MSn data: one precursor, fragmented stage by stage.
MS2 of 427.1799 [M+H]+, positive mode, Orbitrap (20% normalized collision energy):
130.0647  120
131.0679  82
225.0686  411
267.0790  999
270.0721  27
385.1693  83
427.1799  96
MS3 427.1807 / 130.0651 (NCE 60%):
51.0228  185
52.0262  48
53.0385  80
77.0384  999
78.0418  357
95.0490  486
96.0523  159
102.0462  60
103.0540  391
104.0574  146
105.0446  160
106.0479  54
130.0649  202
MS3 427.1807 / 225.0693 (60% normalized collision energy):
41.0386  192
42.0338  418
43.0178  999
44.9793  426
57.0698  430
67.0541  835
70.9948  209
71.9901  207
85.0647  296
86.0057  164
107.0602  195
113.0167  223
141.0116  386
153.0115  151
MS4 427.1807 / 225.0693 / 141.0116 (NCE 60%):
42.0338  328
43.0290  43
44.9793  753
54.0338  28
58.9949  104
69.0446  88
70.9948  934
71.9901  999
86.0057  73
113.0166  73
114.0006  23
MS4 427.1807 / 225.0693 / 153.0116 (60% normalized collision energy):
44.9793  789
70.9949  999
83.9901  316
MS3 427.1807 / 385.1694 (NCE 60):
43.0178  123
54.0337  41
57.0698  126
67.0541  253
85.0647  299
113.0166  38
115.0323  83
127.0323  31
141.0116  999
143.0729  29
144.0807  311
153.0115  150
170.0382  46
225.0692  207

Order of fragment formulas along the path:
C22H27N4O3S+, minus C13H19N3O3S gives C9H8N+
C22H27N4O3S+, minus C12H14N2O gives C10H13N2O2S+, minus C5H8O gives C5H5N2OS+
C22H27N4O3S+, minus C12H14N2O gives C10H13N2O2S+, minus C4H8O gives C6H5N2OS+
C22H27N4O3S+, minus C2H2O gives C20H25N4O2S+
1. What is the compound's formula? C22H26N4O3S
2. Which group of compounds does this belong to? Indoles
3. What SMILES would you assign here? c1(C(=O)NCCc2c[nH]c3ccccc23)sc(N(CC2CCCO2)C(C)=O)nc1C
